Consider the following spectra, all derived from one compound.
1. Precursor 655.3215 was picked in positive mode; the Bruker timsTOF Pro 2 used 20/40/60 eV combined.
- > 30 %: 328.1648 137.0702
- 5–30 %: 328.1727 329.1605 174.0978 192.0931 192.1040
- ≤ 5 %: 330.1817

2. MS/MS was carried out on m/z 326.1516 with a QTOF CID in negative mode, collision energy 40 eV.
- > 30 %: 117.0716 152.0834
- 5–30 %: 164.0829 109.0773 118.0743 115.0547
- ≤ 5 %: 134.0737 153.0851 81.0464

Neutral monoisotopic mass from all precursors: 327.1571 from 655.3215 as [2M+H]+; 327.1589 from 326.1516 as [M-H]-.
Question: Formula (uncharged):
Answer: C18H21N3O3
Question: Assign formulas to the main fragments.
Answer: from the [2M+H]+ precursor, 328.1648 C18H22N3O3+, 137.0702 C7H9N2O+
Question: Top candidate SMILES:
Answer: C1(C(=O)O)CN(C(=O)c2cc(CCC)n[nH]2)CC1c1ccccc1
